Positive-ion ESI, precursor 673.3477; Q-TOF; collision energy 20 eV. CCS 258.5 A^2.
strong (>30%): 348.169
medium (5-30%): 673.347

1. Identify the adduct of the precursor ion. [2M+Na]+
2. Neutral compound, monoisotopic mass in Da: 325.1790
3. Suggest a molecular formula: C19H23N3O2
4. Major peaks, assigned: 348.169 C19H23N3NaO2+
